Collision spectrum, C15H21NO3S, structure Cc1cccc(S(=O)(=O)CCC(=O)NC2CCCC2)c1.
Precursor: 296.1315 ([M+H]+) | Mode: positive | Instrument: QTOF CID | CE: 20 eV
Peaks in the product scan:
<mz>86.0972 139.0216 140.1075 157.0327 210.0589 211.0431 228.0700 296.1320</mz>
<h>0.08 1.00 0.39 0.03 0.03 0.53 0.09 0.57</h>
